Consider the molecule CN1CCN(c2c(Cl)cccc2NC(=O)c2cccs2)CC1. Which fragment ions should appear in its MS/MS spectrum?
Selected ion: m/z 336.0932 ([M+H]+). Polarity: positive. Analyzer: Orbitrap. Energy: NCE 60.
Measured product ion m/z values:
strong (>30%): 110.9895 [C5H3OS+] 111.0549 156.9848
medium (5-30%): 70.0283
weak (<5%): 42.0336 [C2H4N+] 58.0648 [C3H8N+] 97.0104 165.0370
